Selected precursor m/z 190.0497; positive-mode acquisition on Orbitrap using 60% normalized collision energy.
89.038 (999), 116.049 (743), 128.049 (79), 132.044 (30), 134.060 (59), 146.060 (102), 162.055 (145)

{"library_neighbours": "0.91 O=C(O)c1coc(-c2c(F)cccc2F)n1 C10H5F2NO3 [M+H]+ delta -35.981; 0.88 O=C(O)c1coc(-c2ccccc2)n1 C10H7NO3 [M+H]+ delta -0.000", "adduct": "[M+H]+", "candidate_formulas": "C8H9F2NS (+0.2 ppm), C10H7NO3 (-0.9 ppm), C5H8ClN5O (+3.6 ppm)", "formula": "C10H7NO3", "groups": "carboxylic acid, benzene ring, pyridine", "smiles": "O=C(O)c1ncc2ccccc2c1O"}
